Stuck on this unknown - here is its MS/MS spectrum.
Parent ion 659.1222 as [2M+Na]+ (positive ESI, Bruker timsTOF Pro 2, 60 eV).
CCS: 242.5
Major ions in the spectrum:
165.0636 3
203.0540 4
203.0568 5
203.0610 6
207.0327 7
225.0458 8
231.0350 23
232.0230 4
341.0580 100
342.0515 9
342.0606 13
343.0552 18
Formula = C15H14N2O4S
Smiles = COC(=O)CNC(=O)c1cccc(NC(=O)c2cccs2)c1
